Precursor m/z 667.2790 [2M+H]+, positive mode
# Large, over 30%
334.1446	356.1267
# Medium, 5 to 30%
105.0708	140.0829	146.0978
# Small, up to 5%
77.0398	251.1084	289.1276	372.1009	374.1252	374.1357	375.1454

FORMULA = C21H19NO3
SMILES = Cc1ccc(CN(C(=O)c2cc(=O)c3ccccc3o2)C2CC2)cc1
INSTRUMENT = Bruker timsTOF Pro 2
COLLISION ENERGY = stepped 20/40/60 eV
CCS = 248.4
